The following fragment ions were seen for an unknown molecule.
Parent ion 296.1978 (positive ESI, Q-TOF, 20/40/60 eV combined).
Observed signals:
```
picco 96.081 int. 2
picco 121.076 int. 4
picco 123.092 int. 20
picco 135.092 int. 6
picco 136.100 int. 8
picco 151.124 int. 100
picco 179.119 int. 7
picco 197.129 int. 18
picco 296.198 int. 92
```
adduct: [M+H]+
formula: C15H25N3O3
smiles: CCCN(CC(=O)O)C(=O)Cc1c(CC)nn(C)c1CC
name: 2-[2-(3,5-diethyl-1-methyl-1H-pyrazol-4-yl)-N-propylacetamido]acetic acid
